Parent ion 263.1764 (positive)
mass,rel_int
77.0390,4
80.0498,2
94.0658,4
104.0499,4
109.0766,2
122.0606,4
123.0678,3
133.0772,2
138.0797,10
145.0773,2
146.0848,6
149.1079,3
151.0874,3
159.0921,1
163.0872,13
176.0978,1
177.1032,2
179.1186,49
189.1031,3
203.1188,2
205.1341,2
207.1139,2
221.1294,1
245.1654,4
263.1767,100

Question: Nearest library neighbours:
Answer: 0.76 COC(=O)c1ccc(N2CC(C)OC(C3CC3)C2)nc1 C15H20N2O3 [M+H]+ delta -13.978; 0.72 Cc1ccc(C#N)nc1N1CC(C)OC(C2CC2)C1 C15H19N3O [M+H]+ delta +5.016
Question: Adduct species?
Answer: [M+H]+
Question: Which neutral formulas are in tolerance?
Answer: C12H23FN2O3 (-0.6 ppm), C15H22N2O2 (+3.8 ppm), C10H23ClN6 (+7.1 ppm), C8H19FN8O (+9.7 ppm); 8 CHNOPSFCl formulas within 10 ppm
Question: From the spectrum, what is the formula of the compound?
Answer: C15H22N2O2
Question: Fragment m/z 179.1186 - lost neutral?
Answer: C5H8O
Question: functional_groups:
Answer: alcohol, pyridine, morpholine
Question: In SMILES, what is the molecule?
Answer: Cc1cc(CO)cc(N2CC(C)OC(C3CC3)C2)n1
Question: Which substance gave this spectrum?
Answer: [2-(2-cyclopropyl-6-methylmorpholin-4-yl)-6-methylpyridin-4-yl]methanol
Question: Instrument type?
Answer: Bruker timsTOF Pro 2
Question: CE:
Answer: stepped 20/40/60 eV
Question: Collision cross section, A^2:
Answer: 167.3
